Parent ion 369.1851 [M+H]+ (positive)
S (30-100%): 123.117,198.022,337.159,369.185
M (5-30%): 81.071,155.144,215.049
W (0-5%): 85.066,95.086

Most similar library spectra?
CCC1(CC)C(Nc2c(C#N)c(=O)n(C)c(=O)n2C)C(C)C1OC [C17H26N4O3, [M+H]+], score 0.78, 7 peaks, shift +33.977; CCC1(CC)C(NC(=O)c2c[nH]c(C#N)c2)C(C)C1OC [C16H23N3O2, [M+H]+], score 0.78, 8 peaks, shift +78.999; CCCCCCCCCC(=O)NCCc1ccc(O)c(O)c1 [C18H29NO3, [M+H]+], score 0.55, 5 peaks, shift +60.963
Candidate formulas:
C21H27F3S (-2.0 ppm), C18H28N2O4S (+2.3 ppm), C16H30FO6P (+3.9 ppm), C16H25FN6OS (-4.4 ppm); 65 CHNOPSFCl formulas within 10 ppm
What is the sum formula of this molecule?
C18H28N2O4S
Precursor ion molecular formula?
C18H29N2O4S+
Interpreted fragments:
337.159 C17H25N2O3S+, 198.022 C8H8NO3S+, 155.144 C10H19O+, 123.117 C9H15+, 81.071 C6H9+
What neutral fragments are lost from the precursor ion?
CH4O (methanol) to 337.159
Deduced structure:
S(N)(=O)(=O)c1ccc(C)cc1C(=O)NC1C(C)C(OC)C1(CC)CC
Name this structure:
N-(2,2-diethyl-3-methoxy-4-methylcyclobutyl)-5-methyl-2-sulfamoylbenzamide
Instrument:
Bruker timsTOF Pro 2
CE:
20 eV
CCS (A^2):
194.1
